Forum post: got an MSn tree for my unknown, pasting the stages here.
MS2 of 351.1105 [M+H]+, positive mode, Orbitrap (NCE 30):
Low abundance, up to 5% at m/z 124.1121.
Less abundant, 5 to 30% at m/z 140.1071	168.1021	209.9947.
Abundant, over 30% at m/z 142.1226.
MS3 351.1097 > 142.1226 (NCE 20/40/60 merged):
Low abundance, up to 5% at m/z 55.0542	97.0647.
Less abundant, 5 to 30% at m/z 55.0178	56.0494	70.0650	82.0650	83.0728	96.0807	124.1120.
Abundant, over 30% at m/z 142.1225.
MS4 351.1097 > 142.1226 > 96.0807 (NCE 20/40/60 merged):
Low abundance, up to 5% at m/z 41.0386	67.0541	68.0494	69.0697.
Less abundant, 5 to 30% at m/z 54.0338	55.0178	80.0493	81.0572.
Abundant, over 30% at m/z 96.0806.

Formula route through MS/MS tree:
C13H18F3N4O2S+ -(C5H2F3N3OS)-> C8H16NO+ -(C2H6O)-> C6H10N+
1. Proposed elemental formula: C13H17F3N4O2S
2. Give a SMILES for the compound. O=C(Nc1nnc(CC(F)(F)F)s1)N1CCCC1C1CCCO1
